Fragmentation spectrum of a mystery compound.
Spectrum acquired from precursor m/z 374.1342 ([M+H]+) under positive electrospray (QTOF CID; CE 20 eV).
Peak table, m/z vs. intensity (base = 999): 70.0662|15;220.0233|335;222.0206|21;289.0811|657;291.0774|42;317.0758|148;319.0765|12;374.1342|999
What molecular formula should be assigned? C19H20FN3O2S. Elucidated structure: O=C(NC1CC1)C1CCCN1C(=O)c1cnc(Cc2ccccc2F)s1.
